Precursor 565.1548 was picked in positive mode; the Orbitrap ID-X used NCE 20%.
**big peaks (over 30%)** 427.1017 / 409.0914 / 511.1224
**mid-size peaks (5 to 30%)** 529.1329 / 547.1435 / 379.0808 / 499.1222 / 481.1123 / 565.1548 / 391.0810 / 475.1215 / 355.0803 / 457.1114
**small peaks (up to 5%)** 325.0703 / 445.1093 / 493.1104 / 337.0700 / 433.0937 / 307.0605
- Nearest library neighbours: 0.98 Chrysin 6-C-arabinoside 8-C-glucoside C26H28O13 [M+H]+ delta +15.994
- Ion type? [M+H]+
- Empirical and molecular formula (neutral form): C26H28O14
- Origin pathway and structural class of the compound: Shikimates and Phenylpropanoids; Flavonoids; Flavones
- Elucidated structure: O=c1cc(-c2ccc(O)cc2)oc2c(C3OC(CO)C(O)C(O)C3O)c(O)c(C3OCC(O)C(O)C3O)c(O)c12
- Proper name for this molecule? Vicenin-1
- Source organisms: Passiflora incarnata, Vicia faba, Vitex polygama and 37 more
